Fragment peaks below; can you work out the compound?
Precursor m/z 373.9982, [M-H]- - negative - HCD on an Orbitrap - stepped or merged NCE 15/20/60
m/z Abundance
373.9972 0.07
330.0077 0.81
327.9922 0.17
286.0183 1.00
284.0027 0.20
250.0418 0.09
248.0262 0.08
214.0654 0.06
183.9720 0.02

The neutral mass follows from [M-H]- as 373.9982 + 1.0073 = 375.0055 Da.
Within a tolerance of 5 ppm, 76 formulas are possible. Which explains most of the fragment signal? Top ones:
C10H15Cl2N3O6S -1.0 ppm, 100%
C8H9Cl2F2N7O4 -1.7 ppm, 100%
C18H11Cl2NO4 -2.8 ppm, 100%
Coverage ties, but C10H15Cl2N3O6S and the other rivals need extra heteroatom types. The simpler C18H11Cl2NO4 is right (-2.8 ppm; RDBE 13).
Can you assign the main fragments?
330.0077 C17H10Cl2NO2-, loss of carbon dioxide (CO2)
327.9922 C17H8Cl2NO2-, loss of formic acid (or H2O + CO) (CH2O2)
286.0183 C16H10Cl2N-, loss of C2O4
284.0027 C16H8Cl2N-, loss of C2H2O4
250.0418 C16H9ClN-, loss of C2HClO4
248.0262 C16H7ClN-, loss of C2H3ClO4
Substructure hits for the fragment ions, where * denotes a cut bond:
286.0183 *C(=Cc1c(*)[nH]c2cc(Cl)cc(Cl)c12)c1ccccc1
284.0027 *C(=Cc1c(*)[nH]c2cc(Cl)cc(Cl)c12)c1ccccc1
The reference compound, O=C(O)C(=Cc1c(C(=O)O)[nH]c2cc(Cl)cc(Cl)c12)c1ccccc1, has the formula C18H11Cl2NO4.
